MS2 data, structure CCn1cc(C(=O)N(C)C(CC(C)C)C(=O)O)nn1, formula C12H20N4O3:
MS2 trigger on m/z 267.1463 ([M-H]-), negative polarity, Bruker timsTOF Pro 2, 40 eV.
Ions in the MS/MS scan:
<pre>
144.103 = 1000 "C7H14NO2-"
168.103 = 934
96.009 = 531 "C4H2NO2-"
111.032 = 418
167.119 = 344
123.056 = 269
149.036 = 240
109.041 = 212 "C5H5N2O-"
</pre>
CCS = 165.5
